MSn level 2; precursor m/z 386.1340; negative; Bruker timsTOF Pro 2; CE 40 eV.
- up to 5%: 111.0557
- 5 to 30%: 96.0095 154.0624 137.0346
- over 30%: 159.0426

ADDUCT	[M+HCOO]-
FORMULA	C16H18F3N3O2
FRAGMENTS	159.0426 C8H6F3-, 154.0624 C6H8N3O2-, 137.0346 C6H5N2O2-
GROUPS	urea, benzene ring, trifluoromethyl
SMILES	CC(Cc1ccc(C(F)(F)F)cc1)NC(=O)NCc1cc(C)no1
